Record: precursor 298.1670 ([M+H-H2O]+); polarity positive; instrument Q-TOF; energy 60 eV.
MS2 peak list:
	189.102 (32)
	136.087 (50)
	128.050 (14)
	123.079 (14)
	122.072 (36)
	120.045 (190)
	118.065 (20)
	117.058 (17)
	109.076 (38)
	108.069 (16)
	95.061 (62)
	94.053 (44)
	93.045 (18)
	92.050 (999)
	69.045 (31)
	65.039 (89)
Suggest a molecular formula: C16H21N5O2
Structure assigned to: N,5,6-trimethyl-N-{[(2S,3S)-3-(1H-1,2,4-triazol-5-yl)oxolan-2-yl]methyl}pyridine-2-carboxamide
Propose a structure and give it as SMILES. Cc1ccc(C(=O)N(C)CC2OCCC2c2ncn[nH]2)nc1C
